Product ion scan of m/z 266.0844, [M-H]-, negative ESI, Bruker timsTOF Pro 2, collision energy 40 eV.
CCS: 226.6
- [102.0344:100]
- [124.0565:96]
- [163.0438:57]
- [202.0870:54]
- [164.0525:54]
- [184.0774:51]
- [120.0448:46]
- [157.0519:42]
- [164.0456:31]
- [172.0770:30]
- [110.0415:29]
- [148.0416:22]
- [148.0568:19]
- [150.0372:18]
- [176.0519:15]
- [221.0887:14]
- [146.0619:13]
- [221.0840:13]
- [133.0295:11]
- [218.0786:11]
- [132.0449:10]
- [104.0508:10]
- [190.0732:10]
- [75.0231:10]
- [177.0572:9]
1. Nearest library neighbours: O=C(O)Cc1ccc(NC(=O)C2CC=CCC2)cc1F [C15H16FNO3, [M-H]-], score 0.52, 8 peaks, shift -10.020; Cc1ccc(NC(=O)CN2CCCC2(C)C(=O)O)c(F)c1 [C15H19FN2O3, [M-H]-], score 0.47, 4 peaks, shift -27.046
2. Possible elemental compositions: C10H15F2NO5 (-0.6 ppm), C13H14FNO4 (+3.7 ppm), C11H16F3NOS (+4.5 ppm), C16H13NO3 (+8.0 ppm), C10H18FNO4S (-8.9 ppm); 20 CHNOPSFCl formulas within 10 ppm
3. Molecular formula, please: C13H14FNO4
4. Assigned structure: O=C(O)Cc1ccc(NC(=O)C2CCCO2)cc1F
5. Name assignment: 2-[2-fluoro-4-(oxolane-2-amido)phenyl]acetic acid
